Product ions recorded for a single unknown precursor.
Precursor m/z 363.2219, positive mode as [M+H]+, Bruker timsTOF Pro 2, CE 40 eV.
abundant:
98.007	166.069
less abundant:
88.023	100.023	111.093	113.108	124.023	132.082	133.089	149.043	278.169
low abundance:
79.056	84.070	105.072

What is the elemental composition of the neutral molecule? C19H30N4OS. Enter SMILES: CC(C(=O)NC1CC1)N1CCN(Cc2cnc(C3CCCC3)s2)CC1.
